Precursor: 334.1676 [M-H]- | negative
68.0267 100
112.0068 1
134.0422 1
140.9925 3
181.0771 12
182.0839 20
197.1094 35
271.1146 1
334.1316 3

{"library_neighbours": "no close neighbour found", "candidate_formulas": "C13H26ClF4N3 (-0.8 ppm), C19H21N5O (+0.8 ppm), C10H24F3N5O4 (-9.4 ppm); 28 CHNOPSFCl formulas within 10 ppm", "formula": "C19H21N5O", "smiles": "CN(c1ccccc1)c1ccccc1NC(=O)CCCn1cncn1", "instrument": "Bruker timsTOF Pro 2", "collision_energy": "40 eV", "ccs": "180.0"}
